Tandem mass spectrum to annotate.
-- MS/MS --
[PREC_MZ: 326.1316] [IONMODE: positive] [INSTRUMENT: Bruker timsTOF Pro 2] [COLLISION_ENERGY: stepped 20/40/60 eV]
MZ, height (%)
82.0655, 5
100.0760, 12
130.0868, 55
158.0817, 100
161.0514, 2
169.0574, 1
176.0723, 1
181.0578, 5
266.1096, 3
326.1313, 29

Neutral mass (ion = [M+H]+): 326.1316 - 1.0073 = 325.1243 Da.
46 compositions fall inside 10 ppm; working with C15H17F2N3O3 (+1.6 ppm; RDBE 8).
Sub-formulas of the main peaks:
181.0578 C9H7F2N2+, loss of C6H11NO3
158.0817 C7H12NO3+, loss of C8H6F2N2
130.0868 C6H12NO2+, loss of C9H6F2N2O
100.0760 C5H10NO+, loss of C10H8F2N2O2
82.0655 C5H8N+, loss of C10H10F2N2O3
The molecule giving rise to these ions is COC(=O)C1CC(O)CN1Cc1nc2ccccc2n1C(F)F (C15H17F2N3O3).
